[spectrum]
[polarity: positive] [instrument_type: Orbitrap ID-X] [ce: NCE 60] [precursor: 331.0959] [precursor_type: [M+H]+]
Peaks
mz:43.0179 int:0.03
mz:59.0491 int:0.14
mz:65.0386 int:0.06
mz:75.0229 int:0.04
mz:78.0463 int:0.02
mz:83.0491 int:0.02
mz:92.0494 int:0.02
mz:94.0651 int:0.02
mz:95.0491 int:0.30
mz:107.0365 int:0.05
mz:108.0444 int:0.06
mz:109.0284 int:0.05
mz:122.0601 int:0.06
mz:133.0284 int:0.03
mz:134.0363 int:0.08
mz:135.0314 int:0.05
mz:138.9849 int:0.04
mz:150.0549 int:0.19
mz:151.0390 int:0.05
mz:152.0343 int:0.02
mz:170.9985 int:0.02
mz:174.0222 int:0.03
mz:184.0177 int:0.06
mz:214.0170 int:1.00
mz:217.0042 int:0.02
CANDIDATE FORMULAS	C13H18N2O6S (+0.2 ppm), C11H20F2N2O3S2 (+0.9 ppm), C7H16F5N4O3P (+1.8 ppm), C13H19Cl2F3N2 (+2.7 ppm), C8H13F3N6O5 (-4.0 ppm); 42 CHNOPSFCl formulas within 5 ppm
FORMULA	C13H18N2O6S
PRECURSOR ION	C13H19N2O6S+
FRAGMENTS	214.0170 C8H8NO4S+, 150.0549 C8H8NO2+, 134.0363 C8H6O2+, 65.0386 C5H5+, 59.0491 C3H7O+
SMILES	COc1ccc(S(=O)(=O)NC(C)(C)CC(=O)O)cc1C(N)=O
